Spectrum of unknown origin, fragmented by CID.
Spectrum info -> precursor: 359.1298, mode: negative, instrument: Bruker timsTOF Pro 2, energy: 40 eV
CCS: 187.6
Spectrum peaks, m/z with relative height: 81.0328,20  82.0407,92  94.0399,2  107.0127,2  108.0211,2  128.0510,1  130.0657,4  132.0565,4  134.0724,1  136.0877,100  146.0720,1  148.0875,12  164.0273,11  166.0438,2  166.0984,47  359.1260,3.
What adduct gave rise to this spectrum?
[M-H]-
Neutral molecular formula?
C18H21ClN4O2
Compound:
5-chloro-N-{1-[(oxolan-3-yl)methyl]-1H-pyrazol-5-yl}-1,2,3,4-tetrahydroisoquinoline-2-carboxamide
Give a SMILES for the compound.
O=C(Nc1ccnn1CC1CCOC1)N1CCc2c(Cl)cccc2C1
